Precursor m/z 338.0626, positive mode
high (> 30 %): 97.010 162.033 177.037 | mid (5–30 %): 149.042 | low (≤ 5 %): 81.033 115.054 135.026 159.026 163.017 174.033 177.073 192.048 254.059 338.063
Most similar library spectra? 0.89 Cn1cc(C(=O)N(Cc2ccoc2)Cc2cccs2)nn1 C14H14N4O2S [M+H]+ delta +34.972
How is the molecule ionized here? [M+H]+
What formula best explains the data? C14H15N3O3S2
Note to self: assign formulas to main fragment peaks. 177.037 C10H9OS+, 162.033 C4H8N3O2S+, 97.010 C5H5S+
Rings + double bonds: 9
Which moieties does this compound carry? sulfonamide, furan, thiophene, imidazole
Translate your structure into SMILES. Cn1cnc(S(=O)(=O)N(Cc2ccoc2)Cc2cccs2)c1
Instrument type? Orbitrap ID-X
Collision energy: NCE 15%
